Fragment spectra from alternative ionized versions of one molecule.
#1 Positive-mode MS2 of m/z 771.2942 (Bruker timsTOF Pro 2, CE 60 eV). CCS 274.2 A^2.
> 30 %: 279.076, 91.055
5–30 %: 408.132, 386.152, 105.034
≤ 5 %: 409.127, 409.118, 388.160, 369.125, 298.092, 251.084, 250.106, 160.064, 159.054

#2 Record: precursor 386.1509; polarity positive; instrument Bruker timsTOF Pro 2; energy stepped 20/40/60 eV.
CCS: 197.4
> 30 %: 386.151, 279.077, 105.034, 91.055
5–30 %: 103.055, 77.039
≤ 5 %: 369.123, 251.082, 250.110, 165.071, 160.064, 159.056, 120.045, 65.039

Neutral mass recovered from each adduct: 385.1435 from 771.2942 as [2M+H]+, 385.1436 from 386.1509 as [M+H]+.
Formula: C23H19N3O3
Fragments: from the [2M+H]+ precursor, 369.125 C23H17N2O3+, 279.076 C16H11N2O3+, 159.054 C9H7N2O+, 105.034 C7H5O+, 91.055 C7H7+
Name: N-benzyl-3-[(5-phenyl-1,3,4-oxadiazol-2-yl)methoxy]benzamide
Smiles: O=C(NCc1ccccc1)c1cccc(OCc2nnc(-c3ccccc3)o2)c1
